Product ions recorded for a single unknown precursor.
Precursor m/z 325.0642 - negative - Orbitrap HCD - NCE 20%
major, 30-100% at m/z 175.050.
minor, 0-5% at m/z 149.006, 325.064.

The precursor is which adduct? [M-H]-. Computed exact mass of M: 326.0725. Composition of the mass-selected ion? C17H13N2O3S-. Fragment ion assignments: 175.050 C9H7N2O2-. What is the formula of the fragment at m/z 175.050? C9H7N2O2-. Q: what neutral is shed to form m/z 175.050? C8H6OS. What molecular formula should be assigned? C17H14N2O3S. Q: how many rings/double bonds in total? 12. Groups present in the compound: alcohol, benzene ring, furan, thiophene. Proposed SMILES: c1cccc2oc(NCC(O)c3ccc(-c4ccco4)s3)nc12.
